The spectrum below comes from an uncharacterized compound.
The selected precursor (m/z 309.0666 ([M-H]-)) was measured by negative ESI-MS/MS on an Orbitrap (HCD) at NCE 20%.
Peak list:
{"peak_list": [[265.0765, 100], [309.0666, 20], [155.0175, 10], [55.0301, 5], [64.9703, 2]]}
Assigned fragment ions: 265.0765 C11H13N4O2S-; 155.0175 C7H7O2S-. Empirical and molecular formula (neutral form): C12H14N4O4S. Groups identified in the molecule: carboxylic acid; sulfonamide; benzene ring. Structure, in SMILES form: Cc1cc(S(=O)(=O)NCc2nncn2C)ccc1C(=O)O. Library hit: 2-methyl-4-{[(4-methyl-4H-1,2,4-triazol-3-yl)methyl]sulfamoyl}benzoic acid.
